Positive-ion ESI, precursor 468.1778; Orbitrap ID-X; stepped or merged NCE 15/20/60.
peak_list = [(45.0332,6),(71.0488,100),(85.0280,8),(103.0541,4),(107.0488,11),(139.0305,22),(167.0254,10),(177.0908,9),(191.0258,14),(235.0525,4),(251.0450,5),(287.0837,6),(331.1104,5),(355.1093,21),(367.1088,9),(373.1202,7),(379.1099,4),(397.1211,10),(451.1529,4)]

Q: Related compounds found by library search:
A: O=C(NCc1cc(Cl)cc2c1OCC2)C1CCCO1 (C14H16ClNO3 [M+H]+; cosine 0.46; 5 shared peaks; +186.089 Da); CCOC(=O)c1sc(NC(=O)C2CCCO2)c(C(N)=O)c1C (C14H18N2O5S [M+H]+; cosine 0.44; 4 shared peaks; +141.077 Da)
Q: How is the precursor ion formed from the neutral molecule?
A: [M+NH4]+
Q: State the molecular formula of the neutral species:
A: C23H27ClO7
Q: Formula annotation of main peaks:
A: 355.1093 C21H20ClO3+, 139.0305 C8H8Cl+, 71.0488 C4H7O+
Q: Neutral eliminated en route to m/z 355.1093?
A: C2H11NO4
Q: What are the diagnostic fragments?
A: 107.0488 = hydroxybenzyl
Q: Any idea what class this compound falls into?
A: Carbohydrates and carbohydrate conjugates
Q: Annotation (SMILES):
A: c1(Cl)ccc(C2OC(CO)C(O)C(O)C2O)cc1Cc1ccc(OC2CCOC2)cc1
Q: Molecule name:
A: Empagliflozin
